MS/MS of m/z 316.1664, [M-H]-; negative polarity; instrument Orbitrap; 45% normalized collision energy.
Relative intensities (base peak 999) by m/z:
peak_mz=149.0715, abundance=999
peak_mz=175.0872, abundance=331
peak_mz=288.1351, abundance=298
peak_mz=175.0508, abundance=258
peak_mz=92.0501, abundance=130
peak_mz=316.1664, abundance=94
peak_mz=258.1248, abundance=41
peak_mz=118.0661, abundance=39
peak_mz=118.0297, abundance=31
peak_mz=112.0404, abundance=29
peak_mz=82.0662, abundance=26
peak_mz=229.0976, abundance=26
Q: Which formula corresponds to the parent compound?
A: C17H23N3O3
Q: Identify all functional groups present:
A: amide; tertiary amine; benzene ring; morpholine
Q: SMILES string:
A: CNC(=O)c1cccc(NC(=O)C2(N3CCOCC3)CCC2)c1
